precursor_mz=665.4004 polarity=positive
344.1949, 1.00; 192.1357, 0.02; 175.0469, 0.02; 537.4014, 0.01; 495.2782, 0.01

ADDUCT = [2M+Na]+
NEUTRAL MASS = 321.2052
FORMULA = C17H27N3O3
SMILES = C(=O)(CCCC1CCCCC1)NCc1cn(CC)c(=O)[nH]c1=O
INSTRUMENT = Bruker timsTOF Pro 2
COLLISION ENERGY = 60 eV
CCS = 266.5
